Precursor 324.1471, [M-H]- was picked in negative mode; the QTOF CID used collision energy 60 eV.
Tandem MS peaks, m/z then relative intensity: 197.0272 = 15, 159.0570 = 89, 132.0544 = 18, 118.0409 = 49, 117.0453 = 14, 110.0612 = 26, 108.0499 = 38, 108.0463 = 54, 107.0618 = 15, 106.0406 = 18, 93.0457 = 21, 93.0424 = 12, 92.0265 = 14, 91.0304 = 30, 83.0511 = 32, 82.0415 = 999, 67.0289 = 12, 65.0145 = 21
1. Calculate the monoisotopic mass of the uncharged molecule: 325.1539
2. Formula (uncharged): C17H19N5O2
3. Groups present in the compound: urea; pyridine; furan; pyrazole
4. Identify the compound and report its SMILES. Cc1ccc(Cn2nccc2NC(=O)NC(C)c2ccccn2)o1
5. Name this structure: 3-{1-[(5-methylfuran-2-yl)methyl]-1H-pyrazol-5-yl}-1-[1-(pyridin-2-yl)ethyl]urea
